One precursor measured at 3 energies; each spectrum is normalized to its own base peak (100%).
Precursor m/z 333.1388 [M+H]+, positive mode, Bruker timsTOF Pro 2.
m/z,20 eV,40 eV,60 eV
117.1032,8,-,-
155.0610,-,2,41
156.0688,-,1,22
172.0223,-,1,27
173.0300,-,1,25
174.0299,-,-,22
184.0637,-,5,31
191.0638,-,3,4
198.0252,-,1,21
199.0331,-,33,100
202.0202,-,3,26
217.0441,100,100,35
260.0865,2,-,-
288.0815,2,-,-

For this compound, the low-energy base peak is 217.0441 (C11H9N2OS+) and the high-energy base peak is 199.0331 (C11H7N2S+).
1. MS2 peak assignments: 217.0441 C11H9N2OS+, 202.0202 C10H6N2OS+, 199.0331 C11H7N2S+, 198.0252 C11H6N2S+, 173.0300 C10H7NS+, 172.0223 C10H6NS+
2. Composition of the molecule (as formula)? C16H20N4O2S
3. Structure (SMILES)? Cc1ccc(-c2ncccc2NC(=O)NC(C)C(=O)N(C)C)s1
